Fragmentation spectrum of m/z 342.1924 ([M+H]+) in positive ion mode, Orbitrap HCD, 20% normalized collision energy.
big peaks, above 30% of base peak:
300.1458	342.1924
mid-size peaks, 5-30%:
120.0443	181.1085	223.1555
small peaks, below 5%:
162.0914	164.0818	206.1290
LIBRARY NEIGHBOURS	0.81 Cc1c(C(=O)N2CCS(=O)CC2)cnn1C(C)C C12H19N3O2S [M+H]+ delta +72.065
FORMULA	C18H23N5O2
FRAGMENTS	300.1458 C15H18N5O2+; 223.1555 C11H19N4O+; 181.1085 C8H13N4O+
GROUPS	amide, pyridine, pyrrolidine
NAME	N-[1-(3-PROPOXYPYRAZIN-2-YL)PYRROLIDIN-3-YL]-2-(PYRIDIN-3-YL)ACETAMIDE
SMILES	CCCOc1nccnc1N1CCC(NC(=O)Cc2cccnc2)C1
